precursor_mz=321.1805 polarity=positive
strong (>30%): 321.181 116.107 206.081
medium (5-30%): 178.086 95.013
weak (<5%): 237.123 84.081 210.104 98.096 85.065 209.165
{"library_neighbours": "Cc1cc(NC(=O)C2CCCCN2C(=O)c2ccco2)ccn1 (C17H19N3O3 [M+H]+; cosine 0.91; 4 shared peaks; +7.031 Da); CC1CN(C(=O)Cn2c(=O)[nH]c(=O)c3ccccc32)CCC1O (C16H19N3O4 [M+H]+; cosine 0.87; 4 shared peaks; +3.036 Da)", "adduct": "[M+H]+", "candidate_formulas": "C15H26F2N2OS (-0.5 ppm), C17H24N2O4 (-1.2 ppm), C17H30ClFS (-2.7 ppm), C18H25FN2S (+3.0 ppm), C14H25FN2O5 (-4.8 ppm); 14 CHNOPSFCl formulas within 5 ppm", "formula": "C17H24N2O4", "fragments": "206.081 C11H12NO3+; 178.086 C10H12NO2+; 116.107 C6H14NO+", "rdbe": "7", "smiles": "CN(CC1CCCO1)C(=O)C1CCN(C(=O)c2ccoc2)CC1", "instrument": "Orbitrap ID-X", "collision_energy": "20% (normalized)"}
